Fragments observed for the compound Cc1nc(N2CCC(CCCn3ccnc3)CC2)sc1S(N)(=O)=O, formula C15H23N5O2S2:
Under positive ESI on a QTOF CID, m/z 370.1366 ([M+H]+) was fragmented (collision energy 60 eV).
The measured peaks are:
{73.012, 4}|{81.045, 6}|{99.014, 4}|{100.023, 12}|{115.034, 10}|{120.069, 4}|{125.018, 15}|{127.034, 100}|{139.034, 4}|{140.053, 4}|{141.050, 15}|{153.049, 27}|{177.140, 8}|{179.064, 4}|{193.055, 6}|{195.097, 9}|{206.006, 15}|{223.127, 36}|{236.120, 5}|{248.122, 4}.
